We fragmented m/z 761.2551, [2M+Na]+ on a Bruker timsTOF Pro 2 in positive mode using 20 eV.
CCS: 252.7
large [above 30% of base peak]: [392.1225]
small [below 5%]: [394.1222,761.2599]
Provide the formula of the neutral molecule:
C19H19N3O5
MS2 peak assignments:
392.1225 C19H19N3NaO5+
